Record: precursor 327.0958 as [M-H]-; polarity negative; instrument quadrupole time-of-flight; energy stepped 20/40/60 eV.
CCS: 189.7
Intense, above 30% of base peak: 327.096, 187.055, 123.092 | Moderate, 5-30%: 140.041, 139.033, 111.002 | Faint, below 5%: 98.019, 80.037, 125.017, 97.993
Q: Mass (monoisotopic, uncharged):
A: 328.1028
Q: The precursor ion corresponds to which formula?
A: C13H19N4O2S2-
Q: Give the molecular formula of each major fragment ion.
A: 187.055 C7H11N2O2S-, 140.041 C6H8N2S-, 139.033 C6H7N2S-, 123.092 C7H11N2-, 111.002 C4H3N2S-
Q: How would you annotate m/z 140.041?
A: C6H8N2S-
Q: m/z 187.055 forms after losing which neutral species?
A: C6H8N2S
Q: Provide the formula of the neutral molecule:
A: C13H20N4O2S2
Q: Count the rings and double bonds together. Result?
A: 6
Q: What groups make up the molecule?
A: aniline nitrogen; sulfonamide; imidazole; thiazole
Q: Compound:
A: 1-(2-methylpropyl)-N-(4-propyl-1,3-thiazol-2-yl)-1H-imidazole-4-sulfonamide
Q: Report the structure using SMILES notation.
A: c1(S(=O)(=O)Nc2nc(CCC)cs2)cn(CC(C)C)cn1
